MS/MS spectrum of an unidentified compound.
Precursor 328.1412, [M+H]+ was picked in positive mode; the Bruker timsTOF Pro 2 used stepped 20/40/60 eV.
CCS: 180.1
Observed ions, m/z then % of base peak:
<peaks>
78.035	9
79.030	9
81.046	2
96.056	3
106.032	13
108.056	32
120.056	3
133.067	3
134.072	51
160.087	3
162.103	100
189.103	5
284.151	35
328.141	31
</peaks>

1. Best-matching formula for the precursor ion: C16H18N5O3+
2. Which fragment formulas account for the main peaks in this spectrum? 284.151 C15H18N5O+; 162.103 C9H12N3+; 134.072 C7H8N3+
3. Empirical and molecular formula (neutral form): C16H17N5O3
4. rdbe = 11
5. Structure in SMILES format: O=C(NC1CCCN(c2ncccn2)C1)c1ccc(C(=O)O)nc1
